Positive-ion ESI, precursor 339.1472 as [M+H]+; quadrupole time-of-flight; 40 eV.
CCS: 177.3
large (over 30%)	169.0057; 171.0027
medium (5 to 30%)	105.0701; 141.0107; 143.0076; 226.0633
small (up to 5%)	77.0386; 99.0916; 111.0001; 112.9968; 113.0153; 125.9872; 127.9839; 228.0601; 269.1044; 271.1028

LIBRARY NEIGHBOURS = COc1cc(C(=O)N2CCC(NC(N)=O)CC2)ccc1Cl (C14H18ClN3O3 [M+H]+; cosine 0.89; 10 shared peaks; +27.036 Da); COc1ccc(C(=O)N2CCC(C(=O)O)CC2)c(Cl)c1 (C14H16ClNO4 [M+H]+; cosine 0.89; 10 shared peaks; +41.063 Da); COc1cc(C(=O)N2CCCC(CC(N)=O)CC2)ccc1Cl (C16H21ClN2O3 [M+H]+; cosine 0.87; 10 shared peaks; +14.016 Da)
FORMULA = C17H23ClN2O3
FRAGMENTS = 226.0633 C11H13ClNO2+; 169.0057 C8H6ClO2+; 141.0107 C7H6ClO+; 125.9872 C6H3ClO+; 111.0001 C6H4Cl+; 77.0386 C6H5+
DIAGNOSTIC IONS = 77.0386 = phenyl
GROUPS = amide, methoxy, benzene ring, aryl chloride
SMILES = COc1cc(C(=O)N2CCCN(C(=O)C(C)C)CC2)ccc1Cl
